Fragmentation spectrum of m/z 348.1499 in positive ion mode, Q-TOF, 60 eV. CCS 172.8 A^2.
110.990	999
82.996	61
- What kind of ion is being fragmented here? [M+H]+
- Which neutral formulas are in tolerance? C11H24F3N5S2 (+0.3 ppm), C16H21N5O2S (+3.0 ppm), C8H26ClN9S2 (-4.3 ppm); 64 CHNOPSFCl formulas within 10 ppm
- What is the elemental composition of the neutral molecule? C16H21N5O2S
- Resolved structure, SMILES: O=C(NCCn1ccnc1)N1CCCN(C(=O)c2ccsc2)CC1
